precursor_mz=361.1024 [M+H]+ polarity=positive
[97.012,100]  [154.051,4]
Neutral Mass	360.0944
Formula	C18H17FN2O3S
Fragments	154.051 C7H8NO3+
Smiles	O=C1CCC(=O)N1CCC(=O)N(Cc1cccs1)c1ccc(F)cc1
Instrument	Bruker timsTOF Pro 2
Collision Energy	20/40/60 eV combined
Ccs	182.8
